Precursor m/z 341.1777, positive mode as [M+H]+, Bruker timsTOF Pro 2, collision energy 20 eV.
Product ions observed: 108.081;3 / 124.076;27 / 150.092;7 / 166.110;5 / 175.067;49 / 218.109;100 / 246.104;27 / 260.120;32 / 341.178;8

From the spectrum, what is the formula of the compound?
C19H21FN4O
SMILES:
C1COCC(c2cccn2C)N1Cc1ccn(-c2ccccc2F)n1
